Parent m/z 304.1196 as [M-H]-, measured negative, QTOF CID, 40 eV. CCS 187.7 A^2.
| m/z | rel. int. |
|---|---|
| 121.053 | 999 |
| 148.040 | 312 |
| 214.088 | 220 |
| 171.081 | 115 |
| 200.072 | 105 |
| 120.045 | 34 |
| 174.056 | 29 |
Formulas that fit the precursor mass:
C16H19NO5 (+1.8 ppm), C9H19F4N5S (-9.4 ppm), C14H18F3NO3 (+9.8 ppm); 29 CHNOPSFCl formulas within 10 ppm
Q: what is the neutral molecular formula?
C16H19NO5
Write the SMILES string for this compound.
c1(OCCO)ccc(NC(=O)C23CC(C(=O)O)(C2)C3)cc1C
